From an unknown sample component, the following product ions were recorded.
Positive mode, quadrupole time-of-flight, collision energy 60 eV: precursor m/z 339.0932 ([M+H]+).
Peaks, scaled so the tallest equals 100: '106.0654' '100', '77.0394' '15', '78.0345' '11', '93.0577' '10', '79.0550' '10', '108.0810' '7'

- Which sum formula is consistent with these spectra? C16H19ClN2O2S
- Structural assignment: CCS(=O)(=O)c1cc(Cl)cc(CNCc2cccnc2C)c1
